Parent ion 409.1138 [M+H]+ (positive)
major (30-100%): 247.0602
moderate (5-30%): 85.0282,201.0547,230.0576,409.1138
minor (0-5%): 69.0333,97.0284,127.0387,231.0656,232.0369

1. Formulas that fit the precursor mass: C19H20O10 (+2.1 ppm), C12H24Cl2F2N6OS (-3.0 ppm), C13H22F2O12 (-3.5 ppm), C17H23Cl2F5O (+4.7 ppm); 103 CHNOPSFCl formulas within 5 ppm
2. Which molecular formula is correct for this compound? C19H20O10
3. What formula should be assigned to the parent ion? C19H21O10+
4. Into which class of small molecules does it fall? Benzopyrans / 1-benzopyrans
5. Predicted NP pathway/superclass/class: Polyketides; Chromanes
6. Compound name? Khelloside
7. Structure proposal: COc1c2ccoc2cc2oc(COC3OC(CO)C(O)C(O)C3O)cc(=O)c12
8. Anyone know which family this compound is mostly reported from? Apiaceae
9. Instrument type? Orbitrap ID-X
10. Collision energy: NCE 30%
